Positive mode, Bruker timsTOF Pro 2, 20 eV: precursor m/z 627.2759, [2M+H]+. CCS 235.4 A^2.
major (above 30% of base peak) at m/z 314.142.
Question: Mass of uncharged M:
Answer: 313.1339
Question: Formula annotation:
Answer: C16H16FN5O
